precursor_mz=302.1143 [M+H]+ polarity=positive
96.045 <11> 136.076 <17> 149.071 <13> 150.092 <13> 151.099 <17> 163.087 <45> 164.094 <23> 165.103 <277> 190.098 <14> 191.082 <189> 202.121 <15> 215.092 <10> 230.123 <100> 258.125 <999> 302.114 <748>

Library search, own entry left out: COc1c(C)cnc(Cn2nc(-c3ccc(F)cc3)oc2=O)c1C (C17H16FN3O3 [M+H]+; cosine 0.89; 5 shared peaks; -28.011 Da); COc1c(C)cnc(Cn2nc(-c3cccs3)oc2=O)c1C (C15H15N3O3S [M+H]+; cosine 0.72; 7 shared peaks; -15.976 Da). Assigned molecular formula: C15H15N3O4. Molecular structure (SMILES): n1(Cc2ncc(C)c(OC)c2C)nc(-c2ccco2)oc1=O. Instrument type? Bruker timsTOF Pro 2. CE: 20 eV. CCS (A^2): 169.7.
